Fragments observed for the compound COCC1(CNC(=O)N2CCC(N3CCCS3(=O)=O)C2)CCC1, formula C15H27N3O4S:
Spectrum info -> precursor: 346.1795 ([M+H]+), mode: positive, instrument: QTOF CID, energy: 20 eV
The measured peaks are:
n         mass      Height
=============================
1         174.059   21
2         191.085   781
3         193.082   48
4         217.065   287
5         234.091   84
6         314.154   202
7         346.180   1000
Collision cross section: 174.3
